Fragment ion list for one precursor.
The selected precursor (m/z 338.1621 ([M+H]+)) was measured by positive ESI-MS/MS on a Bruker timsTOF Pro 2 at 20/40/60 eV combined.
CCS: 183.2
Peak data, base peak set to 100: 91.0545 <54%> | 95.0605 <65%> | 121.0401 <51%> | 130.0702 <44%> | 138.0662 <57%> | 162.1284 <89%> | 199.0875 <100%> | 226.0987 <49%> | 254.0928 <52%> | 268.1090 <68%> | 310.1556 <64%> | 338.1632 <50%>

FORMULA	C18H19N5O2
SMILES	n1nc(C(=O)NC2(c3ccccc3)CC2(C)C)c2c(=O)[nH]c(C)cn12
NAME	N-(2,2-dimethyl-1-phenylcyclopropyl)-6-methyl-4-oxo-4H,5H-[1,2,3]triazolo[1,5-a]pyrazine-3-carboxamide
